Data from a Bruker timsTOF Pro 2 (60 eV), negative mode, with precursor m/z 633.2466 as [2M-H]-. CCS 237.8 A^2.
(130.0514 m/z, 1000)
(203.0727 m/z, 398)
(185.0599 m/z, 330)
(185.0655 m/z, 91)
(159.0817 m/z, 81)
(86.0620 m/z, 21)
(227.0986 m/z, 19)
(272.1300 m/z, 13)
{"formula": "C17H19NO5", "fragments": "185.0599 C12H9O2-, 159.0817 C11H11O-, 130.0514 C5H8NO3-", "smiles": "Cc1cc2occ(CC(=O)N3CCOCC3C(=O)O)c2cc1C"}
